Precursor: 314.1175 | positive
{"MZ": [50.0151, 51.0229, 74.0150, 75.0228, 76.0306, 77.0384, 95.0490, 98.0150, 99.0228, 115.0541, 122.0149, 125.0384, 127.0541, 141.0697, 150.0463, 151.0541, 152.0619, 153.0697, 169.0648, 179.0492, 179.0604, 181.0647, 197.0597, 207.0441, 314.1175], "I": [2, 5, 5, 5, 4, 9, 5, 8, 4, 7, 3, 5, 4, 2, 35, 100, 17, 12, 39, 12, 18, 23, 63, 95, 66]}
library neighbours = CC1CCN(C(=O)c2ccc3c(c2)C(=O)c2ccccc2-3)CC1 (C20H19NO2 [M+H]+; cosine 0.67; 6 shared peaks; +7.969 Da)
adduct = [M+H]+
formula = C21H15NO2
fragments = 207.0441 C14H7O2+, 151.0541 C12H7+, 150.0463 C12H6+
groups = amide, ketone, benzene ring
smiles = Cc1ccc(NC(=O)c2cccc3c2-c2ccccc2C3=O)cc1
instrument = Orbitrap ID-X, MSn scans merged into one pseudo-MS2
collision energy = stepped or merged NCE 20/30/40/60
